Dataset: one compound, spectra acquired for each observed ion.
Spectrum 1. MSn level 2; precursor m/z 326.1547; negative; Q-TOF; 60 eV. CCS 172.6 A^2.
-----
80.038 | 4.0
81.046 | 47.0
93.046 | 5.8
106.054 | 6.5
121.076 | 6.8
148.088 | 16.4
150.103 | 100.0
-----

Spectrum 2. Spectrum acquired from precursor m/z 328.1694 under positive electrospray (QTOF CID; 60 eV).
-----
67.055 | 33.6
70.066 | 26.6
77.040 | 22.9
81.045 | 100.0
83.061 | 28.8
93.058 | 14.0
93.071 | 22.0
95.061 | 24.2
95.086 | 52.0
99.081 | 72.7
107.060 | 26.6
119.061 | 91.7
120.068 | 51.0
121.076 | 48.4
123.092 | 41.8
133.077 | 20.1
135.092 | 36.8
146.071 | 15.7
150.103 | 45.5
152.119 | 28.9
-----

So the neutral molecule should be 327.1620 from 326.1547 as [M-H]-, 327.1621 from 328.1694 as [M+H]+.
1. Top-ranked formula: C15H25N3O3S
2. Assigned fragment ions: from the [M-H]- precursor, 150.103 C8H12N3-, 148.088 C8H10N3-, 121.076 C7H9N2-, 106.054 C6H6N2-, 81.046 C4H5N2-
3. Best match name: 1-[(3,3-dimethyloxolan-2-yl)methanesulfonyl]-3-(1H-pyrazol-5-yl)piperidine
4. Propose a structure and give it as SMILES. CC1(C)CCOC1CS(=O)(=O)N1CCCC(c2ccn[nH]2)C1
